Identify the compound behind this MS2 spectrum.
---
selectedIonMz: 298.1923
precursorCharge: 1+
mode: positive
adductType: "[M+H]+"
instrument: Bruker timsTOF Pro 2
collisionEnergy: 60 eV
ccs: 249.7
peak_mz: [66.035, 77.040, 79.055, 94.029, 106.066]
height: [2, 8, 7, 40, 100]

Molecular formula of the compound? C18H23N3O. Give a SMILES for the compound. CC1CCCCN1Cc1ccc(NC(=O)c2cc[nH]c2)cc1.
